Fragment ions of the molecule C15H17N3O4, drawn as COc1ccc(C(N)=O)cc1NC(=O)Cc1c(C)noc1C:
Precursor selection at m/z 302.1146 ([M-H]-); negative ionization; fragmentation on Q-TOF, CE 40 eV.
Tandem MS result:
92.050 3.7, 108.046 4.4, 110.062 13.4, 118.030 14.6, 134.025 35.6, 143.025 3.6, 150.044 44.5, 159.020 13.0, 161.036 30.8, 177.031 100.0
CCS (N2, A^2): 172.2
